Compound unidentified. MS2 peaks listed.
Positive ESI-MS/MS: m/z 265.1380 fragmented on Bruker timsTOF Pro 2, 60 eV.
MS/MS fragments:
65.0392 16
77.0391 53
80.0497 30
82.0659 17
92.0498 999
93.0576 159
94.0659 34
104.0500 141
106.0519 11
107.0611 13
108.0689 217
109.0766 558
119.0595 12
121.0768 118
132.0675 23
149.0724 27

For [M+H]+ the neutral molecule weighs 265.1380 - 1.0073 = 264.1307.
Considering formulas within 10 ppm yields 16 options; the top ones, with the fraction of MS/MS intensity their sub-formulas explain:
C11H21FN2O2S -0.2 ppm, 49%
C9H15F3N6 -1.2 ppm, 93%
C14H20N2OS +4.1 ppm, 100%
C11H18F2N2O3 +8.2 ppm, 49%
C7H17FN8S +10.0 ppm, 94%
Note: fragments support C14H20N2OS best. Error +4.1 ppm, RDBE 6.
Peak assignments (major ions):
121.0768 C7H9N2+, loss of C7H12OS
109.0766 C6H9N2+, loss of C8H12OS
108.0689 C6H8N2+, loss of C8H13OS
104.0500 C7H6N+, loss of C7H15NOS
93.0576 C6H7N+, loss of C8H14NOS
92.0498 C6H6N+, loss of C8H15NOS
77.0391 C6H5+, loss of C8H16N2OS; phenyl
We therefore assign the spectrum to C(=O)(CSC)Nc1cccc(NC2CCCC2)c1, a compound of formula C14H20N2OS.
